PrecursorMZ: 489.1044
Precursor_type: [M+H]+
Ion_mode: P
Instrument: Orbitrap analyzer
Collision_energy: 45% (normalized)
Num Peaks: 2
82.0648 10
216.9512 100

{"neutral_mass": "488.0961", "formula": "C23H25IN2O2", "fragments": "216.9512 C7H6I+, 82.0648 C5H8N+", "name": "mAChR-IN-1", "smiles": "O=C1CCC(c2ccccc2)(C2CCN(Cc3ccc(I)cc3)CC2)C(=O)N1"}
